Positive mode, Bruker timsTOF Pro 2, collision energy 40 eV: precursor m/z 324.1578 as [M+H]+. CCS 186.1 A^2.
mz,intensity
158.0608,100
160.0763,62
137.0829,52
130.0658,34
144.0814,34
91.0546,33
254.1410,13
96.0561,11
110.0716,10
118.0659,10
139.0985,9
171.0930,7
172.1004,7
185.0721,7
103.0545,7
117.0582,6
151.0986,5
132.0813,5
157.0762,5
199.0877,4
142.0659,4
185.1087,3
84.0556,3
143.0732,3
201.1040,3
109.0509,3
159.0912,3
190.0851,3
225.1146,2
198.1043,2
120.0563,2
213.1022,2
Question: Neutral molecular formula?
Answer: C16H17N7O
Question: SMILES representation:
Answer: Cc1cccc(-n2cc(C(=O)N3CCn4c(C)nnc4C3)nn2)c1
